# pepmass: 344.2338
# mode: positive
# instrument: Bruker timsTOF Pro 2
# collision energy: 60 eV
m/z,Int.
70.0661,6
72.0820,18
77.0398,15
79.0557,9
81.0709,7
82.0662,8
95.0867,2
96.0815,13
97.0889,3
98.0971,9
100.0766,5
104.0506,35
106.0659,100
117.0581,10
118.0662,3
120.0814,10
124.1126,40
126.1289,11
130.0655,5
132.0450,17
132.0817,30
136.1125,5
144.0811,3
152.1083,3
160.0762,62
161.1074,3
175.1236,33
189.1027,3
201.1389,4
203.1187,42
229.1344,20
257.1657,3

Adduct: [M+H]+
Neutral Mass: 343.2260
Precursor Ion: C20H30N3O2+
Fragments: 203.1187 C12H15N2O+; 160.0762 C10H10NO+; 106.0659 C7H8N+
Diagnostic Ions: 77.0398 = phenyl
Formula: C20H29N3O2
Rdbe: 8
Groups: lactam, tertiary amine, benzene ring, morpholine
Smiles: O=C1C(N2CCCC(N3CCOCC3)CC2)CCN1c1ccccc1
